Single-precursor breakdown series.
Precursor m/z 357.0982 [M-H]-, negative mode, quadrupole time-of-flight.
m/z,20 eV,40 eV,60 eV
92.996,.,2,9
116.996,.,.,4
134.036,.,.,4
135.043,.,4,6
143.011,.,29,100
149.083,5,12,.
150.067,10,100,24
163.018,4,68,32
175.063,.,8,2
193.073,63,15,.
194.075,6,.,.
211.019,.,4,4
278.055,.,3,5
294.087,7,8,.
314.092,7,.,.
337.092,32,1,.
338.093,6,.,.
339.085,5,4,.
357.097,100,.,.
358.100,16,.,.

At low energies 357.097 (C15H13F4N4O2-) dominates the spectrum; 143.011 (C7H2F3-) does so at high energies.
{"formula": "C15H14F4N4O2", "name": "4-[2-fluoro-3-(trifluoromethyl)benzamido]-3-(propan-2-yl)-1H-pyrazole-5-carboxamide", "smiles": "CC(C)c1n[nH]c(C(N)=O)c1NC(=O)c1cccc(C(F)(F)F)c1F"}
